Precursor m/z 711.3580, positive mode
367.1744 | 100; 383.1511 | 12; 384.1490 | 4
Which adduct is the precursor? [2M+Na]+. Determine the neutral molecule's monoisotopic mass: 344.1848. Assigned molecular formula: C18H24N4O3. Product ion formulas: 367.1744 C18H24N4NaO3+. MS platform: Bruker timsTOF Pro 2. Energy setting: 20 eV. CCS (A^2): 242.6.
